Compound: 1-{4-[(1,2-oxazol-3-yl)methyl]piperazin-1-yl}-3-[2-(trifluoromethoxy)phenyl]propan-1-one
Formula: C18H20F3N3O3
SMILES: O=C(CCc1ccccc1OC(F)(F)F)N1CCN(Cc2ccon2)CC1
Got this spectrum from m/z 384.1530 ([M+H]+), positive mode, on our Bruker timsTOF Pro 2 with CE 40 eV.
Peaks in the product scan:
99.0926|1.00
103.0553|0.16
109.0457|0.07
123.0616|0.10
168.1140|0.73
169.0472|0.06
175.0376|0.19
189.0535|0.66
260.0907|0.06
286.1052|0.08
315.1326|0.10
341.1119|0.07
CCS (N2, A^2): 182.3
